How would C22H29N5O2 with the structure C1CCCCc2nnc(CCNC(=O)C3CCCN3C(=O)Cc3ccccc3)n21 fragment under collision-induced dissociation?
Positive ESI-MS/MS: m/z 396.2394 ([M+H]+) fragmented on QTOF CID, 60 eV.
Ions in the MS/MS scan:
strong (>30%): 70.066 [C4H8N+] 152.119 [C8H14N3+] 164.119 [C9H14N3+] 181.145 [C9H17N4+]
medium (5-30%): 91.055 [C7H7+] 108.056 [C5H6N3+] 109.064 [C7H9O+] 122.072 [C6H8N3+] 215.119 [C13H15N2O+]
weak (<5%): 109.076 [C6H9N2+] 110.071 [C5H8N3+] 191.130 [C10H15N4+]
Ion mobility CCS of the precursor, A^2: 191.7
